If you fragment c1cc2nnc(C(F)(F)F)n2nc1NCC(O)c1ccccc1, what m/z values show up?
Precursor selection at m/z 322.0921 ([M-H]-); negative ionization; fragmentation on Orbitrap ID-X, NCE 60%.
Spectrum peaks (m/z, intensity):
strong (>30%): 159.0167 187.0227 [C6H2F3N4-]
medium (5-30%): 87.9998 89.0139 108.0060 160.0119 162.0276
